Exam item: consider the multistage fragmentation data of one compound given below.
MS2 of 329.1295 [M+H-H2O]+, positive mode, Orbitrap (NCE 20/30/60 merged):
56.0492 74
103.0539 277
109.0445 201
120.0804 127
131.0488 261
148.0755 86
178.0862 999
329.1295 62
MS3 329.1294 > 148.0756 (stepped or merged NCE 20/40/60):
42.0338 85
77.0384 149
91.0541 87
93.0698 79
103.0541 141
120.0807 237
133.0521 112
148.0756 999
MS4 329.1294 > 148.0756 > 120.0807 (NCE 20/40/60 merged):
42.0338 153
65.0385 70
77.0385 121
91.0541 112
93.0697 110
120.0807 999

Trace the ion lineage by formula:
C18H18FN2O3+ -(C9H8FNO2)-> C9H10NO+ -(CO)-> C8H10N+
{"formula": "C18H19FN2O4", "smiles": "CC(O)(CNC(=O)NCc1ccc(F)cc1)c1ccc2c(c1)OCO2"}
